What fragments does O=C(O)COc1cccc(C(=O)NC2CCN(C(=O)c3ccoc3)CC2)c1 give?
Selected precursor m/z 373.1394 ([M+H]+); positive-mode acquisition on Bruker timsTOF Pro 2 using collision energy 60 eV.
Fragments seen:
179.0365: 32 C12H5NO+
151.0400: 33 C8H7O3+
121.0291: 13 C7H5O2+
109.0289: 46 C6H5O2+
105.0340: 20 C7H5O+
95.0134: 100 C5H3O2+
93.0337: 19 C6H5O+
92.0263: 22 C6H4O+
81.0338: 10 C5H5O+
77.0389: 22 C6H5+
75.0231: 8 C6H3+
65.0390: 6 C5H5+
CCS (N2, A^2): 178.2
